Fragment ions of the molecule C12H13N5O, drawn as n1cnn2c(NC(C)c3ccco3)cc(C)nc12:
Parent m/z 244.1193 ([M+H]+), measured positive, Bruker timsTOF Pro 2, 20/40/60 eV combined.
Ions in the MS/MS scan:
strong (>30%): 95.049 [C6H7O+] 109.051 150.078 [C6H8N5+]
medium (5-30%): 108.056
weak (<5%): 67.054 [C5H7+] 244.120 [C12H14N5O+]
